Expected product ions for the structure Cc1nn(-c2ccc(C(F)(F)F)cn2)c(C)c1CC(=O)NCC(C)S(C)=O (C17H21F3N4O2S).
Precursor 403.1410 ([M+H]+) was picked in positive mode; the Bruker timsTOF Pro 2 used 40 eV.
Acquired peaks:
strong (>30%): 254.0903 [C12H11F3N3+]
medium (5-30%): 282.0857 [C13H11F3N3O+] 339.1438 [C16H18F3N4O+] 213.0643 214.0718 199.0488
weak (<5%): 240.0594 212.0563
Ion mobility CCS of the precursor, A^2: 191.8
